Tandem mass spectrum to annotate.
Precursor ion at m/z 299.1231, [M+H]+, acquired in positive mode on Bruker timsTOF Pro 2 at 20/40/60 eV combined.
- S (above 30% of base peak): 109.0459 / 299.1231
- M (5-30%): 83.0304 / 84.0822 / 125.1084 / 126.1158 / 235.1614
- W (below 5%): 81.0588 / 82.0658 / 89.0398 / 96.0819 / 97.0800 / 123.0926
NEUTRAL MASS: 298.1151
PRECURSOR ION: C14H20FN2O2S+
FRAGMENTS: 126.1158 C7H14N2+, 125.1084 C7H13N2+, 109.0459 C7H6F+, 84.0822 C5H10N+, 81.0588 C5H7N+
DIAGNOSTIC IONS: 109.0459 = fluorobenzyl
FORMULA: C14H19FN2O2S
RDBE: 6
GROUPS: tertiary amine, sulfonamide, benzene ring, piperazine, pyrrolidine, aryl fluoride
SMILES: C1C2CCCN2CCN1S(=O)(=O)Cc1cccc(F)c1
NAME: 2-[(3-fluorophenyl)methanesulfonyl]-octahydropyrrolo[1,2-a]pyrazine
